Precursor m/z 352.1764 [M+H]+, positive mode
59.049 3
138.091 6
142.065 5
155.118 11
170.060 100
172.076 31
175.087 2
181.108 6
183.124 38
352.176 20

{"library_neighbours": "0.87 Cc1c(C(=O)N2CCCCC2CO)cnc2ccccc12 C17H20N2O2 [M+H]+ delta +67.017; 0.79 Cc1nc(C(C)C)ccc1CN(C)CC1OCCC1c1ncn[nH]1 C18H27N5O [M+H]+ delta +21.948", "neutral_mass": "351.1695", "formula": "C19H21N5O2", "smiles": "C(Cn1nnc2c1CCN(C(=O)c1cnc3ccccc3c1C)C2)OC", "instrument": "Orbitrap ID-X", "collision_energy": "NCE 30"}
